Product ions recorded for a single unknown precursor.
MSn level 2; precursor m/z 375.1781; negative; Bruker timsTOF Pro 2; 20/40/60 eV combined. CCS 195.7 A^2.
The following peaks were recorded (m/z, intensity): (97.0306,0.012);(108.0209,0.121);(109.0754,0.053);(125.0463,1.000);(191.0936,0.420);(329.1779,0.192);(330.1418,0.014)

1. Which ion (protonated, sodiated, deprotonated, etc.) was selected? [M+HCOO]-
2. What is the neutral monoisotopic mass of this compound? 330.1804
3. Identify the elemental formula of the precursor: C17H23N6O4-
4. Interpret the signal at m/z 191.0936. C9H11N4O-
5. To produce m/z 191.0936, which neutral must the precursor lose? C8H12N2O3
6. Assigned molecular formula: C16H22N6O2
7. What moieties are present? amide, aniline nitrogen, piperidine, imidazole
8. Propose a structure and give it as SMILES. Cc1ccc(C(=O)N2CCC(n3cnc(C(N)=O)c3N)CC2)n1C
9. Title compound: 5-amino-1-[1-(1,5-dimethyl-1H-pyrrole-2-carbonyl)piperidin-4-yl]-1H-imidazole-4-carboxamide
